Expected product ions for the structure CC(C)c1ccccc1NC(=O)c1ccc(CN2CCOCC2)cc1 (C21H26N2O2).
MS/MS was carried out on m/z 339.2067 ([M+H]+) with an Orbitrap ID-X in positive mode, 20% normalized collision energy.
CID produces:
s [30-100%]: [119.0493; 252.1391; 339.2077]
m [5-30%]: [218.1190; 234.1285]
w [0-5%]: [86.0601; 105.0702; 153.0335; 160.0756]
